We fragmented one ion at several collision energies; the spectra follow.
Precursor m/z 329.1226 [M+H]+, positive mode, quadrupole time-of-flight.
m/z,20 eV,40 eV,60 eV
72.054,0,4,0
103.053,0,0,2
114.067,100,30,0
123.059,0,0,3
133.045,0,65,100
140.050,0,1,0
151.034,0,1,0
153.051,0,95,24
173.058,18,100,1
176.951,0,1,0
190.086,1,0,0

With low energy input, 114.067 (C4H8N3O+) is the prominent product ion; with high energy input, 133.045 (C9H6F+) is.
Annotated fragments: 173.058 C9H8F3+; 153.051 C9H7F2+; 133.045 C9H6F+; 114.067 C4H8N3O+. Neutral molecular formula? C14H15F3N4O2. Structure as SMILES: Cc1nc(CNC(=O)NCc2ccccc2CC(F)(F)F)no1.
